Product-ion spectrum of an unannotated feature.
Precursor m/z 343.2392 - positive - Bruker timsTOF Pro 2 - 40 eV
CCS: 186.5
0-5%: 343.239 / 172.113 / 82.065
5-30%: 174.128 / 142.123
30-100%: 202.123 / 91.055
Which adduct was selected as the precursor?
[M+H]+
Give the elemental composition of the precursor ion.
C21H31N2O2+
Which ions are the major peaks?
202.123 C13H16NO+, 174.128 C12H16N+, 142.123 C8H16NO+, 91.055 C7H7+
Calculated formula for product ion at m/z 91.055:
C7H7+
Predicted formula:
C21H30N2O2
Anyone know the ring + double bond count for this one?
8
Structural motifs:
amide; tertiary amine; benzene ring; piperidine; morpholine
Suggested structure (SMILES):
O=C(C1CCN(Cc2ccccc2)CC1)N1CCOC2CCCCC21
